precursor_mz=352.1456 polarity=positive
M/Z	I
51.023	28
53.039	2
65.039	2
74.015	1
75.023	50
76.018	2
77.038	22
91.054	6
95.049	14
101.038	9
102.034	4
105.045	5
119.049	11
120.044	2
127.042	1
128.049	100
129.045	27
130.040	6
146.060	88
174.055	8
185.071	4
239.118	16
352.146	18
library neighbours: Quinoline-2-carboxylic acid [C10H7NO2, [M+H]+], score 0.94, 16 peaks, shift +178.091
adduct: [M+H]+
neutral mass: 351.1383
candidate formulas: C20H18FN3O2 (+0.1 ppm), C13H18FN9S (-1.9 ppm), C22H22ClNO (-1.9 ppm); 33 CHNOPSFCl formulas within 5 ppm
formula: C20H18FN3O2
fragments: 146.060 C9H8NO+; 128.049 C9H6N+; 51.023 C4H3+
diagnostic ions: 77.038 = phenyl
smiles: O=C(c1ccc2ccccc2n1)N1CCC(COc2ccc(F)cn2)C1
instrument: Orbitrap ID-X, MSn scans merged into one pseudo-MS2
collision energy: stepped or merged NCE 20/40/45/60
